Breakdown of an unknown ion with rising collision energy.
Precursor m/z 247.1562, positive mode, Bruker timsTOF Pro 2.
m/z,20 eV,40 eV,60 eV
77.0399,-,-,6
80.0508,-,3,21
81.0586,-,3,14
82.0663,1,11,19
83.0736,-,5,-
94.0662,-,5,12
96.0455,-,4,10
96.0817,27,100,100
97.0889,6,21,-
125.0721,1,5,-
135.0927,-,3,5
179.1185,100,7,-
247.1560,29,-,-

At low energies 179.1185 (C10H15N2O+) dominates the spectrum; 96.0817 (C6H10N+) does so at high energies.
ADDUCT: [M+H]+
FRAGMENTS: 179.1185 C10H15N2O+, 96.0817 C6H10N+, 96.0455 C5H6NO+, 94.0662 C6H8N+, 82.0663 C5H8N+, 81.0586 C5H7N+, 80.0508 C5H6N+
FORMULA: C13H18N4O
SMILES: c1cnn(CC2CCCN2Cc2cc(C)on2)c1
